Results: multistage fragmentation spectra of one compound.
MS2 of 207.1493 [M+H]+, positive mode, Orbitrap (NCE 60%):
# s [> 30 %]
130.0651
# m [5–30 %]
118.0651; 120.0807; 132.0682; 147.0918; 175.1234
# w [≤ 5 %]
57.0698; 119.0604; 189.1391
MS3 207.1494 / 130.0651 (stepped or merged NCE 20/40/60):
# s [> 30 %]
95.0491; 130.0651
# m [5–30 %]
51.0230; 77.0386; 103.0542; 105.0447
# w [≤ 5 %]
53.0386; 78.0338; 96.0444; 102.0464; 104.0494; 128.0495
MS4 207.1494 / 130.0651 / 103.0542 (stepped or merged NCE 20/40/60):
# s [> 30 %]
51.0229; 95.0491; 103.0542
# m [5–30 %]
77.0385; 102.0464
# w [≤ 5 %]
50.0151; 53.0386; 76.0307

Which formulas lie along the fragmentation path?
C12H19N2O+, minus C3H11NO gives C9H8N+, minus CHN gives C8H7+
Formula	C12H18N2O
Class	Toluenes
Smiles	CCCCc1ccc(N=CNO)c(C)c1
